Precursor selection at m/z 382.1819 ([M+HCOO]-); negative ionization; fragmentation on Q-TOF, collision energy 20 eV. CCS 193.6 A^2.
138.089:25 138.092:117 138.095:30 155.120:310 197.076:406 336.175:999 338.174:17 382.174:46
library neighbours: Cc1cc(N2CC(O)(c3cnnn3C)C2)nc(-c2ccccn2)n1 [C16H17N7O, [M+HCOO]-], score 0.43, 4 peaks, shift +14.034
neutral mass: 337.1824
formula: C17H27N3O2S
fragments: 336.175 C17H26N3O2S-; 197.076 C9H13N2OS-; 155.120 C8H15N2O-; 138.092 C8H12NO-
rdbe: 6
name: N-cyclopentyl-3-({[2-methyl-2-(thiophen-2-yl)propyl]carbamoyl}amino)propanamide
smiles: CC(C)(CNC(=O)NCCC(=O)NC1CCCC1)c1cccs1
